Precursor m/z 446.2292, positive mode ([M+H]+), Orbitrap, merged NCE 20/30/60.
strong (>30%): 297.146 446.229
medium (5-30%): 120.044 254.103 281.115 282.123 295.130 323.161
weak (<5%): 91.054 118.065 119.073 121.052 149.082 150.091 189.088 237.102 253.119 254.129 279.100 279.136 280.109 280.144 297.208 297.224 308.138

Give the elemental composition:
C24H27N7O2
Can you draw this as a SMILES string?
COc1cccc(Nc2nc(N3CCN(c4ccccc4OC)CC3)nc3c2cnn3C)c1
